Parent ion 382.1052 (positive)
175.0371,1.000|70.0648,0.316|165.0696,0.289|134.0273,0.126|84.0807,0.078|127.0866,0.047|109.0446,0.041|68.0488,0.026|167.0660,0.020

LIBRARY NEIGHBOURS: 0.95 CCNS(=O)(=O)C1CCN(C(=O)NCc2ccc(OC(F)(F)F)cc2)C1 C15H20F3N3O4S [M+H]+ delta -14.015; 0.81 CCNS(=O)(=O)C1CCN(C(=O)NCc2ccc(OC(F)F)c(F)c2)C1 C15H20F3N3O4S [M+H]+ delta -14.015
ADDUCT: [M+H]+
NEUTRAL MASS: 381.0970
CANDIDATE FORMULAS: C11H19F4N3O5S (-0.6 ppm), C10H22Cl2FN5O5 (-0.7 ppm), C14H18F3N3O4S (+2.4 ppm), C10H23ClF2N5O2PS (+3.3 ppm); 144 CHNOPSFCl formulas within 10 ppm
FORMULA: C14H18F3N3O4S
FRAGMENTS: 175.0371 C8H6F3O+, 134.0273 C4H8NO2S+, 127.0866 C6H11N2O+, 70.0648 C4H8N+
NAME: 3-(methylsulfamoyl)-N-{[4-(trifluoromethoxy)phenyl]methyl}pyrrolidine-1-carboxamide
SMILES: CNS(=O)(=O)C1CCN(C(=O)NCc2ccc(OC(F)(F)F)cc2)C1
INSTRUMENT: Bruker timsTOF Pro 2
COLLISION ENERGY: 40 eV
CCS: 183.1
